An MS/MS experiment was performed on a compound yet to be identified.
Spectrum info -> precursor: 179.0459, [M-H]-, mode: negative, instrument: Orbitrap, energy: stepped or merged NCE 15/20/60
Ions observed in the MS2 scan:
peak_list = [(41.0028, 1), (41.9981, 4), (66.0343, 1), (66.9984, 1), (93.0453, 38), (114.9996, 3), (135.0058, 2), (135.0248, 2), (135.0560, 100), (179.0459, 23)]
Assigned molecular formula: C8H8N2O3
Proposed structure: c1cc(NC(C)=O)cnc1C(=O)O
